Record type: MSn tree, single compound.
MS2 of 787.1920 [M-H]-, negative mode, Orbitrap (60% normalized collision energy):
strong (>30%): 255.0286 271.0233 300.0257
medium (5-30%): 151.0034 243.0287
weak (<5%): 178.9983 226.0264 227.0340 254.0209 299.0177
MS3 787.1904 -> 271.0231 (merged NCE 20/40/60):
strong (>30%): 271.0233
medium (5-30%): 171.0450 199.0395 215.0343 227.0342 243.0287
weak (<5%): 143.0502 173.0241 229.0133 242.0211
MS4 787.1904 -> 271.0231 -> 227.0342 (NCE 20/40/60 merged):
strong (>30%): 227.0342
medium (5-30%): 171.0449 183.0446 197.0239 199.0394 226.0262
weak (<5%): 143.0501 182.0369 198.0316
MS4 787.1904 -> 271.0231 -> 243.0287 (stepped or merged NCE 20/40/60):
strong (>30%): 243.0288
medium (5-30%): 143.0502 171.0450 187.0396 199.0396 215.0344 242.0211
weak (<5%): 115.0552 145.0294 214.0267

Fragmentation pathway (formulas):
C33H39O22- -(C19H32O16)-> C14H7O6- -(CO2)-> C13H7O4-
C33H39O22- -(C19H32O16)-> C14H7O6- -(CO)-> C13H7O5-
FORMULA	C33H40O22
CLASS	Phenylpropanoids and polyketides > Flavonoids > Flavonoid glycosides
SMILES	O=c1c(OC2OC(CO)C(O)C(O)C2OC2OC(CO)C(O)C(O)C2OC2OC(CO)C(O)C(O)C2O)c(-c2ccc(O)c(O)c2)oc2cc(O)cc(O)c12
